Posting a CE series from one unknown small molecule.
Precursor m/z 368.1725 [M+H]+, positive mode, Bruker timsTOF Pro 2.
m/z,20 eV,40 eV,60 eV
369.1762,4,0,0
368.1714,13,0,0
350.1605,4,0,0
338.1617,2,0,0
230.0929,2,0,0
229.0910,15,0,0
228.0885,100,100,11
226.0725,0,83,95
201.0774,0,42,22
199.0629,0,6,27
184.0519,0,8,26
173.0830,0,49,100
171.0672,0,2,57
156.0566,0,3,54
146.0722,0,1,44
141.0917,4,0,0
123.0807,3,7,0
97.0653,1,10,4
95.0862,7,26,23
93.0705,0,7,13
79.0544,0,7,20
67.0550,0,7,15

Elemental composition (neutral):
C19H21N5O3
Inferred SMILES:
O=C(CCC1CCOCC1)Nc1ccc(-n2ncc3c(=O)[nH]cnc32)cc1
